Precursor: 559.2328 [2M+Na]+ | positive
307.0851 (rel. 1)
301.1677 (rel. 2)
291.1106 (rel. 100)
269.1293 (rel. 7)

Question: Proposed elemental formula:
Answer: C16H16N2O2
Question: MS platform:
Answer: Bruker timsTOF Pro 2
Question: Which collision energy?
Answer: 20 eV
Question: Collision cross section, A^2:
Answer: 230.6
